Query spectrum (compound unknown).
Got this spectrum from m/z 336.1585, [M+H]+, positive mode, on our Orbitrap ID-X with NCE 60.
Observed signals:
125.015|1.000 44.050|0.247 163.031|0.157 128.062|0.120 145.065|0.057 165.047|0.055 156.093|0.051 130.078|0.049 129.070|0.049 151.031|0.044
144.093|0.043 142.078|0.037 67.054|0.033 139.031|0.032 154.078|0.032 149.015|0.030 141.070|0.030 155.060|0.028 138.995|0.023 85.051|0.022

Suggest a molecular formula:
C16H22ClN5O
What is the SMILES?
CC(NCC1(c2ccc(Cl)cc2)CCOCC1)c1nnnn1C
